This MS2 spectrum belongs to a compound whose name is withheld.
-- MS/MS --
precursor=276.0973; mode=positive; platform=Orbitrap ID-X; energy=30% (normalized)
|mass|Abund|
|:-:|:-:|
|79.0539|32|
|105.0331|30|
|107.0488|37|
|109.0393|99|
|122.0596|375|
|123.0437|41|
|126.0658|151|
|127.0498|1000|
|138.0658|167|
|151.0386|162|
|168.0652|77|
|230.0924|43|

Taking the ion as [M+H]+, the neutral mass is 276.0973 - 1.0073 = 275.0900 Da.
At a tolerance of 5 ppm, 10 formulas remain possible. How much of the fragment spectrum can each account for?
C8H14ClN7O2 +1.0 ppm, 98%
C11H15F2N3OS -1.3 ppm, 51%
C13H13N3O4 -2.1 ppm, 100%
C12H16F2NO2P +4.9 ppm, 23%
With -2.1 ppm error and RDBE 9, C13H13N3O4 fits the fragments better than the alternatives.
Identify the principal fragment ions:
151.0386 C8H7O3+, loss of C5H7N3O
138.0658 C6H8N3O+, loss of C7H6O3
126.0658 C5H8N3O+, loss of C8H6O3
122.0596 C7H8NO+, loss of C6H6N2O3
109.0393 C5H5N2O+, loss of C8H9NO3
For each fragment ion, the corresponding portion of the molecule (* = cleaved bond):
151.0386 *CCc1occc1C(*)C(=O)O
138.0658 *CN(*)C(=O)c1cnc(C)[nH]1
126.0658 *N(*)C(=O)c1cnc(C)[nH]1
122.0596 *C1c2ccoc2CCN1*
Compound: [nH]1c(C(=O)N2CCc3occc3C2C(=O)O)cnc1C; Formula: C13H13N3O4
